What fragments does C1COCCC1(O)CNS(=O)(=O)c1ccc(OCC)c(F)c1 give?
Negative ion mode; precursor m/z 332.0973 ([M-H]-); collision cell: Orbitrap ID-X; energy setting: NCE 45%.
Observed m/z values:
{"Mz": [218.0287, 188.9895, 203.0177, 173.9786, 201.9973, 125.0277, 332.0974, 111.0247, 126.0117],
 "abundance": [1.00, 0.22, 0.17, 0.16, 0.12, 0.07, 0.06, 0.06, 0.05],
 "annotation": ["C8H9FNO3S-", "", "", "", "", "", "C14H19FNO5S-", "C6H4FO-", ""]}
